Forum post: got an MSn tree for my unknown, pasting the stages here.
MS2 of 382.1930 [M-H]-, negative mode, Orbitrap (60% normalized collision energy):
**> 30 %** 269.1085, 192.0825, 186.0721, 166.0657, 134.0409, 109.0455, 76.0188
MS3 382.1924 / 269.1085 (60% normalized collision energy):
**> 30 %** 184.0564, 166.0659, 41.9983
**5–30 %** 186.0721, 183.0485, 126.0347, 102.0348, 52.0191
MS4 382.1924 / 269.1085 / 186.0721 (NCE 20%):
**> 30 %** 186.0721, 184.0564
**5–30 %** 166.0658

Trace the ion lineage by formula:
C22H25FN3O2-, minus C3H12FNO2 gives C19H13N2-
1. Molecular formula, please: C22H26FN3O2
2. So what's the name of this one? Losmapimod
3. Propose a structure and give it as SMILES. Cc1c(F)cc(C(=O)NC2CC2)cc1-c1ccc(C(=O)NCC(C)(C)C)cn1
